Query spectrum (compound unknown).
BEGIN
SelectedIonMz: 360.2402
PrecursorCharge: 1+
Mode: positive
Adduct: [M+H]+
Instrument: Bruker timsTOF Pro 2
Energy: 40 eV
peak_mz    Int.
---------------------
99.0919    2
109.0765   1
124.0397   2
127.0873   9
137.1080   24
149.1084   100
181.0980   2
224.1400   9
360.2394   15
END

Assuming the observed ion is [M+H]+, M is 360.2402 - 1.0073 = 359.2329 Da.
Mass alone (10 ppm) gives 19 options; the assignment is C19H29N5O2, error +2.2 ppm, RDBE 8.
Product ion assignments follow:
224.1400 C11H18N3O2+, loss of C8H12N2
149.1084 C9H13N2+, loss of C10H17N3O2
137.1080 C8H13N2+, loss of C11H17N3O2
127.0873 C6H11N2O+, loss of C13H19N3O
Substructure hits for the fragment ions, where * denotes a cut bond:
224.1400 *CN1CCN(C(=O)C2CC(=O)N(C)C2)CC1
149.1084 *Cc1c(C)nc2n1CCCC2
137.1080 *c1c(C)nc2n1CCCC2
127.0873 *CN1CCN(C(*)=O)CC1
Pretty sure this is c1(CN2CCN(C(=O)C3CC(=O)N(C)C3)CC2)c(C)nc2n1CCCC2 - formula checks out as C19H29N5O2.
